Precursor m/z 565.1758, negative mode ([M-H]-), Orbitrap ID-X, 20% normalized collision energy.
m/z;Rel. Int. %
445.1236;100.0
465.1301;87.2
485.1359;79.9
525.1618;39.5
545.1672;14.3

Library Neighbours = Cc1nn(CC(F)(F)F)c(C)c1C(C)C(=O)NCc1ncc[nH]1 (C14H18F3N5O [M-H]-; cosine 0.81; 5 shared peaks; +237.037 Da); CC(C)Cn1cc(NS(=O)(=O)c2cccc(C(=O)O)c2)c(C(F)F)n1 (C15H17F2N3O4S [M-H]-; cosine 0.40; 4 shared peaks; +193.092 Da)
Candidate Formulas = C27H25F3N8OS (+1.2 ppm), C23H32FN8O2PS2 (+3.4 ppm), C31H29ClF6O (+3.5 ppm), C37H30N2S2 (-3.5 ppm); 335 CHNOPSFCl formulas within 5 ppm
Formula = C27H25F3N8OS
Smiles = N#Cc1cc2cc(CN3CCC(Nc4ncnc5sc(CC(F)(F)F)cc45)CC3)c(O)cc2n1Cc1cn[nH]c1
